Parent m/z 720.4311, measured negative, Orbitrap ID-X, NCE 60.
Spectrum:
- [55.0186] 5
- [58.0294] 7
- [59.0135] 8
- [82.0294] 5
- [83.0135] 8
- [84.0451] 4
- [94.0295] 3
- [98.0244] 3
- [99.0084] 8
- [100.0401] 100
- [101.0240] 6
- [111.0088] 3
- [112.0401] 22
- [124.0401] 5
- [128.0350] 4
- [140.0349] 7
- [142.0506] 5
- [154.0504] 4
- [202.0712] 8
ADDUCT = [M+HCOO]-
FORMULA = C38H61NO9
SMILES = CC1(C)C(OC2OC(CO)C(O)C(O)C2NC(C)=O)CCC2(C)C1CCC1(C)C2CC=C2C3CC(C)(C)CCC3(C(=O)O)C(O)CC21C
